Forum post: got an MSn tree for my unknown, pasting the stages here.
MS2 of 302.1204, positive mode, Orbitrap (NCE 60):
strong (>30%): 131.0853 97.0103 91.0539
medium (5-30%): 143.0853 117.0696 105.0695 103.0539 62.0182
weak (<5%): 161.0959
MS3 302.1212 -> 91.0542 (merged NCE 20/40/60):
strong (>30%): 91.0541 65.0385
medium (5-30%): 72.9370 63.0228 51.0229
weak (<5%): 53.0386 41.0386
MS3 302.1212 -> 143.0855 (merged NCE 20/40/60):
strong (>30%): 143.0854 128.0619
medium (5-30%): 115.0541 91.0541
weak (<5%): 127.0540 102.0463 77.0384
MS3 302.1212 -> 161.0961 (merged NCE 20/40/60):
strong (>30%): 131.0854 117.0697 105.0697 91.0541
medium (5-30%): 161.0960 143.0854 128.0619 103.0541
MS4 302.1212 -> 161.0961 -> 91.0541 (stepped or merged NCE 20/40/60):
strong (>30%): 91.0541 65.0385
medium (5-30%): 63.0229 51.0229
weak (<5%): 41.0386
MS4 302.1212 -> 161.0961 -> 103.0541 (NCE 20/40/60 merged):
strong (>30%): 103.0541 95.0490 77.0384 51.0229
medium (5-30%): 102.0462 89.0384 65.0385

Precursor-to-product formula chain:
C17H20NO2S+ -(C10H13NO2S)-> C7H7+
C17H20NO2S+ -(C6H9NO2S)-> C11H11+
C17H20NO2S+ -(C6H7NOS)-> C11H13O+ -(C4H6O)-> C7H7+
C17H20NO2S+ -(C6H7NOS)-> C11H13O+ -(C3H6O)-> C8H7+
adduct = [M+H]+
formula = C17H19NO2S
smiles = O=C(NCc1ccsc1)C1(c2ccccc2)CCOCC1
